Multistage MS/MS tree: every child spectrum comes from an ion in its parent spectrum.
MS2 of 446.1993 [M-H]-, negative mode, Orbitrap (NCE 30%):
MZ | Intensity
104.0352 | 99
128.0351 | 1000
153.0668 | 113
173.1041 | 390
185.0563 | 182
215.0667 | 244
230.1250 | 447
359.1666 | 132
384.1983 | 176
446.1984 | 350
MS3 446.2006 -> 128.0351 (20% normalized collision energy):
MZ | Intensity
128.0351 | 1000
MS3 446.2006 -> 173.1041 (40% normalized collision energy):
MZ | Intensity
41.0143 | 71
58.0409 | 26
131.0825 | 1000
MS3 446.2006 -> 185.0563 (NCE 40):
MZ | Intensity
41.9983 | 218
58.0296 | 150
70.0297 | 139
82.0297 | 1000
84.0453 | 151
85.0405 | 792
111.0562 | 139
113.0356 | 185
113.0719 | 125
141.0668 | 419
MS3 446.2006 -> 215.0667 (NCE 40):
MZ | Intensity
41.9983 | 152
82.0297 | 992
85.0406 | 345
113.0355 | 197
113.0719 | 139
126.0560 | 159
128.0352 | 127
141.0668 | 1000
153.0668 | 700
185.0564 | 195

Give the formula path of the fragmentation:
C16H28N7O8- -(C11H22N6O5)-> C5H6NO3-
C16H28N7O8- -(C9H19N5O4)-> C7H9N2O4-
C16H28N7O8- -(C8H17N5O3)-> C8H11N2O5-
1. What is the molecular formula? C16H29N7O8
2. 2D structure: C(CC(NC(=O)CNC(=O)C(N)CCCN=C(N)N)C(=O)NC(CO)C(=O)O)C(=O)O
3. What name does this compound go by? Arg-gly-glu-ser
